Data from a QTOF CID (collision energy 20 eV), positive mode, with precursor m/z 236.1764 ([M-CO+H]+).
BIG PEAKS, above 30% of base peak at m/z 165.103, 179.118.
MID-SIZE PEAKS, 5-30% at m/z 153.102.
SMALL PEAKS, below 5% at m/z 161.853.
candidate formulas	C11H22FN3O3 (-1.8 ppm), C14H21N3O2 (+2.5 ppm), C12H26NO3P (-3.8 ppm), C13H26ClNO2 (-4.4 ppm), C9H22ClN7 (+5.8 ppm); 7 CHNOPSFCl formulas within 10 ppm
formula	C14H21N3O2
groups	lactam; tertiary amine; pyridine
smiles	CCOc1cccc(CN2CCCNC(=O)C2C)n1
